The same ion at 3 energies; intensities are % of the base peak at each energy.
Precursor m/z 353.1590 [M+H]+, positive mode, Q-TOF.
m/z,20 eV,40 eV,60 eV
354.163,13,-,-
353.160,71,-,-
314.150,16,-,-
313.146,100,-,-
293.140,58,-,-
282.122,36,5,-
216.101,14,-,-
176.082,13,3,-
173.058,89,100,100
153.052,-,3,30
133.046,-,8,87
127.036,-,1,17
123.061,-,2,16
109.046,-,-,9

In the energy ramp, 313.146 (C17H18FN4O+) starts as the base peak and 173.058 (C9H8F3+) ends as it.
1. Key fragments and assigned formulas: 313.146 C17H18FN4O+, 293.140 C17H17N4O+, 216.101 C11H13F3N+, 176.082 C9H10N3O+, 173.058 C9H8F3+
2. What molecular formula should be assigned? C17H19F3N4O
3. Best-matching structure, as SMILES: Cc1cc(C(F)(F)F)ccc1CNC1CCN(c2cnn(C)c2)C1=O
